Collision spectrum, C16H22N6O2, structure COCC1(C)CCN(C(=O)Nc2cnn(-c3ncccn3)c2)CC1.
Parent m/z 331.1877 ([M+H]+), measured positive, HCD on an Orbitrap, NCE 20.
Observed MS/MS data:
112.112 (35, C7H14N+), 144.138 (479, C8H18NO+), 170.118 (195, C9H16NO2+), 188.057 (999, C8H6N5O+), 331.187 (370, C16H23N6O2+)
